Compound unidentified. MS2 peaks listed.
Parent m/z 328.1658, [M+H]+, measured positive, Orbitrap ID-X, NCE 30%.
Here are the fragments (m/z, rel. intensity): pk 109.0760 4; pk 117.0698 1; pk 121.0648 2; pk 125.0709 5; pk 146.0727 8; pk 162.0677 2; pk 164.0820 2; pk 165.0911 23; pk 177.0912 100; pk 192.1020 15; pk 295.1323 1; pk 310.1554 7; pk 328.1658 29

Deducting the [M+H]+ adduct from the precursor gives 328.1658 - 1.0073 = 327.1585 Da.
19 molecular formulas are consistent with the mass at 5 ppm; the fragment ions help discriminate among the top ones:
C9H23FN7O3P +0.4 ppm, 97%
C18H21N3O3 +0.7 ppm, 100%
C15H22FN3O4 -2.8 ppm, 96%
C12H22N7O2P +3.9 ppm, 95%
Of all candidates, C18H21N3O3 explains the product ions best (+0.7 ppm, RDBE 10).
Fragment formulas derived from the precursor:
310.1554 C18H20N3O2+, loss of water (H2O)
192.1020 C11H14NO2+, loss of C7H8N2O
177.0912 C11H13O2+, loss of C7H9N3O
165.0911 C10H13O2+, loss of C8H9N3O
146.0727 C10H10O+, loss of C8H12N3O2
Which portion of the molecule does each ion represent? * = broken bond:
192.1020 *N1CCc2cc(OC)c(OC)cc2C1
177.0912 *CCc1cc(OC)c(OC)cc1C*
Pretty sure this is COc1cc2c(cc1OC)CN(C(=O)c1nc(C)cc(C)n1)CC2 - formula checks out as C18H21N3O3.
